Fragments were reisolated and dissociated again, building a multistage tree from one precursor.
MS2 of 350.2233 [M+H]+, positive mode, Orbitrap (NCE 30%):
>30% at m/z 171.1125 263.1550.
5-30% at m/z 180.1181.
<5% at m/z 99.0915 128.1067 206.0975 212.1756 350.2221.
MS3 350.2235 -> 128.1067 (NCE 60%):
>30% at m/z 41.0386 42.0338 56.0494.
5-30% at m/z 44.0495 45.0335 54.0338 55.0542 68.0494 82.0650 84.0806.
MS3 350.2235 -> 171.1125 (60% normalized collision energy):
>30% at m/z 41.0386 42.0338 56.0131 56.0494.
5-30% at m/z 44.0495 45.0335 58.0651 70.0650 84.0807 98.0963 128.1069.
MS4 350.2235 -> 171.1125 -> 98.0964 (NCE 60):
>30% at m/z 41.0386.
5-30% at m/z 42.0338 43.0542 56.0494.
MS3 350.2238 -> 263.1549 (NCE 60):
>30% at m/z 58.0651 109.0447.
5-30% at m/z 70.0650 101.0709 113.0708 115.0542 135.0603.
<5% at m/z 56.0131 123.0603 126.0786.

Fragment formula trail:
C19H29FN3O2+ -(C12H15FN2O)-> C7H14NO+
C19H29FN3O2+ -(C11H14FN)-> C8H15N2O2+ -(C2H3NO2)-> C6H12N+
C19H29FN3O2+ -(C4H9NO)-> C15H20FN2O+
formula	C19H28FN3O2
smiles	CC(CN1CCOCC1)NC(=O)N1CCCC1Cc1ccc(F)cc1
